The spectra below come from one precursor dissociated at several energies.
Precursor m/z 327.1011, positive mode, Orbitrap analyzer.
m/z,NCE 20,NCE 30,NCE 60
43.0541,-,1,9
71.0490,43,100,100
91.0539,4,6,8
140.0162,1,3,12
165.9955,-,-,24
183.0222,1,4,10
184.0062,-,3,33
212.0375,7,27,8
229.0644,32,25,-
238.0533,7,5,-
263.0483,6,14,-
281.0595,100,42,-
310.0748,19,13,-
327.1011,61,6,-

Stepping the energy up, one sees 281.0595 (C12H13N2O4S+) lose its lead to 71.0490 (C4H7O+).
1. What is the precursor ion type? [M+H]+
2. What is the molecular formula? C14H18N2O5S
3. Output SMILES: C(N)(=O)c1c(NC(=O)C2CCCO2)sc(C(=O)OCC)c1C
